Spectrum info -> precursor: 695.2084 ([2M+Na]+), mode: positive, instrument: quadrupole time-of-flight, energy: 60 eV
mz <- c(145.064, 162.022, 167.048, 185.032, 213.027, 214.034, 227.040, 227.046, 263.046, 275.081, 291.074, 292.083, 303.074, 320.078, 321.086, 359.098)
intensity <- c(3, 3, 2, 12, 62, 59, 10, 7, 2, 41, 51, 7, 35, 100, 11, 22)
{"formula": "C19H16N2O4", "precursor_ion": "C38H32N4NaO8+", "fragments": "303.074 C16H12N2NaO3+; 291.074 C15H12N2NaO3+; 275.081 C17H11N2O2+; 213.027 C9H6N2NaO3+; 185.032 C8H6N2NaO2+", "rdbe": "13", "smiles": "C#CCOc1ccccc1CN(C)C(=O)c1ncoc1-c1ccco1", "name": "5-(furan-2-yl)-N-methyl-N-{[2-(prop-2-yn-1-yloxy)phenyl]methyl}-1,3-oxazole-4-carboxamide"}
